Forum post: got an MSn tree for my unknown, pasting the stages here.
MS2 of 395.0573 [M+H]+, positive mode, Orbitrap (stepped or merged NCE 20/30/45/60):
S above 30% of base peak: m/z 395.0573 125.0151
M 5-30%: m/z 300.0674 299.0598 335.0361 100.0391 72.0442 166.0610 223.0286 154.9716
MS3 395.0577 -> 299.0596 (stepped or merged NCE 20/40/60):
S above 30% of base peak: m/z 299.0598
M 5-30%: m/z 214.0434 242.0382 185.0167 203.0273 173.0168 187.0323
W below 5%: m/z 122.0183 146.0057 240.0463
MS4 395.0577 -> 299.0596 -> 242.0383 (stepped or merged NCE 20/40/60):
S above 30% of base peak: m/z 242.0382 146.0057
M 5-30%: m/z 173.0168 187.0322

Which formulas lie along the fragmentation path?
C16H16ClN4O4S+ -(C2H5ClO2)-> C14H11N4O2S+
FORMULA	C16H15ClN4O4S
SMILES	c1ccc(Sc2nc3c(=O)n(C)c(=O)n(C)c3n2CC(=O)OC)cc1Cl
